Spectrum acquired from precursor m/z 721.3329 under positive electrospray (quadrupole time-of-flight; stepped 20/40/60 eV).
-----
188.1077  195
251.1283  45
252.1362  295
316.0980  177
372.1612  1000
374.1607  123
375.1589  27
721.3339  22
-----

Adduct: [2M+Na]+
Formula: C19H27NO3S
Fragments: 372.1612 C19H27NNaO3S+, 316.0980 C15H19NNaO3S+, 252.1362 C15H19NNaO+
Groups: amide; sulfone; benzene ring
Smiles: CC(C)(C)S(=O)(=O)Cc1cccc(NC(=O)CC2=CCCCC2)c1
Name: 2-(cyclohex-1-en-1-yl)-N-{3-[(2-methylpropane-2-sulfonyl)methyl]phenyl}acetamide
